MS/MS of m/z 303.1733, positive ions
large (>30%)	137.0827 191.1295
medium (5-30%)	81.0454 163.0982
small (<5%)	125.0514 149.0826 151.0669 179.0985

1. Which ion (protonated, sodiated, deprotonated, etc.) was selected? [M+H]+
2. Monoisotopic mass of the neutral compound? 302.1655
3. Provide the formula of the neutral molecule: C15H19FN6
4. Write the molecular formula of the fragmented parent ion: C15H20FN6+
5. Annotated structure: C1CC(CNc2ncccc2F)N(c2cc(NC)ncn2)C1
6. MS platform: Bruker timsTOF Pro 2
7. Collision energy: 40 eV
8. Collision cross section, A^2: 167.5
